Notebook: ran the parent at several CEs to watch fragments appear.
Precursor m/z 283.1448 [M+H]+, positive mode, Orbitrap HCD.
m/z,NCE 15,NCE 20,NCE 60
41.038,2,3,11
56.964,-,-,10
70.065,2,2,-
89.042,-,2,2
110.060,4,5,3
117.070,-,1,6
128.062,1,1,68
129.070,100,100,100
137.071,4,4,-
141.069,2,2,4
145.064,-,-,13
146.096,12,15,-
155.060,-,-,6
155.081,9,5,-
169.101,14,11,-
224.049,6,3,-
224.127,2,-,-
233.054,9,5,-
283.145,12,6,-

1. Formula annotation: C17H18N2O2
2. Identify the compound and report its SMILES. O=C(NC1C2Cc3ccccc3C21)C1CC(C2CC2)=NO1
